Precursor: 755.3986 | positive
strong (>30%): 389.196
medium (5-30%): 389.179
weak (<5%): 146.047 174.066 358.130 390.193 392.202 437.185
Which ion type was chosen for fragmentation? [2M+Na]+
Calc. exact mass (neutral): 366.2056
Based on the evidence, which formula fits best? C21H26N4O2
How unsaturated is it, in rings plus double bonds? 11
Inferred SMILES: Cc1cc2ncc(C(=O)NCCOc3ccc(C(C)(C)C)cc3)c(C)n2n1
MS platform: Bruker timsTOF Pro 2
Collision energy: 60 eV
Collision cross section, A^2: 276.8
